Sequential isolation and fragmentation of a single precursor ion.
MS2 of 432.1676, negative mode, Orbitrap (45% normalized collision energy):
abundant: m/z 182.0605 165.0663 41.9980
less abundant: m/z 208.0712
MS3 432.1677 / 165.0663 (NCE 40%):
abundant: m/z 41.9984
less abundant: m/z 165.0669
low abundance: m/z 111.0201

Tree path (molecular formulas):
C23H22N5O4-, minus C15H13N3O2 gives C8H9N2O2-
Adduct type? [M-H]-
Determine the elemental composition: C23H23N5O4
Enter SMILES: c12nc(-c3ccc(C)cc3)cc(C(=O)NCC3CCCC34NC(=O)NC4=O)c1c(C)no2
